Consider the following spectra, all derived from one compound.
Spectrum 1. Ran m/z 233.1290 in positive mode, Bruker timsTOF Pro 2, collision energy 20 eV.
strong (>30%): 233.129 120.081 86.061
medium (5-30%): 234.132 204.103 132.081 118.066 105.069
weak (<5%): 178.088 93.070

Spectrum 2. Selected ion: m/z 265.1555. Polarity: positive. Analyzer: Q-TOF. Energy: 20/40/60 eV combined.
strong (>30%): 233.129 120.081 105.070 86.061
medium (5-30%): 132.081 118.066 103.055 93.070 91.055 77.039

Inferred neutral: 264.1479 from 233.1290 as [M+H-CH3OH]+, 264.1482 from 265.1555 as [M+H]+
Question: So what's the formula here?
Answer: C14H20N2O3
Question: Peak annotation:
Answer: from the [M+H]+ precursor, 233.129 C13H17N2O2+; 120.081 C8H10N+; 118.066 C8H8N+; 105.070 C8H9+; 86.061 C4H8NO+
Question: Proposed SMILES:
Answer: c1ccc(CNC(=O)C2CNCCO2)c(COC)c1
